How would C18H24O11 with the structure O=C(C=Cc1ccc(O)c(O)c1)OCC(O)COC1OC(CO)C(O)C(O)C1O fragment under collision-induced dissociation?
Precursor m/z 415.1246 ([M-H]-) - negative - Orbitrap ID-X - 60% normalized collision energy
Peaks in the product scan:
135.0453	100.0 (C8H7O2-)
161.0246	71.6 (C9H5O3-)
179.0352	21.4 (C9H7O4-)
133.0296	17.6 (C8H5O2-)
59.0137	8.9 (C2H3O2-)
285.0414	8.5
44.9980	5.8 (CHO2-)
71.0137	5.1 (C3H3O2-)
134.0375	5.0 (C8H6O2-)
101.0244	4.7 (C4H5O3-)
283.0258	3.2
85.0294	2.7 (C4H5O2-)
